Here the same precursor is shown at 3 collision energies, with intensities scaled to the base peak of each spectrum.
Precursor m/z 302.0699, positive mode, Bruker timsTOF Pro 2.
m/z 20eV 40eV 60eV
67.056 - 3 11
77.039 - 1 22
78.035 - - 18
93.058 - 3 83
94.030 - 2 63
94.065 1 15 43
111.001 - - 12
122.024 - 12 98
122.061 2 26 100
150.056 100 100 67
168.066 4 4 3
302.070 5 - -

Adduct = [M+H]+
Fragments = 122.061 C7H8NO+; 111.001 C6H4Cl+; 94.065 C6H8N+; 94.030 C5H4NO+; 93.058 C6H7N+; 78.035 C5H4N+; 77.039 C6H5+
Formula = C15H12ClN3O2
Smiles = Clc1cccc(-c2noc(-c3coc(C4CCC4)n3)n2)c1
